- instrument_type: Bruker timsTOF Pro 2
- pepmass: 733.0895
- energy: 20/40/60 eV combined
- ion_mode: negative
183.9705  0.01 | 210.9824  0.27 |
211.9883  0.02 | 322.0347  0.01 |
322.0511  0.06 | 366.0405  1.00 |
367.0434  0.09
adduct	[2M-H]-
fragments	210.9824 C9H5Cl2N2-
formula	C16H15Cl2N3O3
rdbe	10
groups	carboxylic acid, amide, benzene ring, pyrrolidine, pyrazole, aryl chloride
smiles	CC1(C(=O)O)CCN(C(=O)c2ccn(-c3ccc(Cl)c(Cl)c3)n2)C1
